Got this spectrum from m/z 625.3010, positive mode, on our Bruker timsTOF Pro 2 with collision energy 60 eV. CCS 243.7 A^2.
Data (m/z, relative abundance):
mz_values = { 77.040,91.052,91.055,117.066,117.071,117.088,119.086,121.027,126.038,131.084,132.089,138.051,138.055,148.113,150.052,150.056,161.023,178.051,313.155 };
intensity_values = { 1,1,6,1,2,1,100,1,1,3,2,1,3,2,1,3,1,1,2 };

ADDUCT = [2M+H]+
FORMULA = C18H20N2O3
SMILES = Cc1ccccc1CCNC(=O)COc1ccc(C(N)=O)cc1
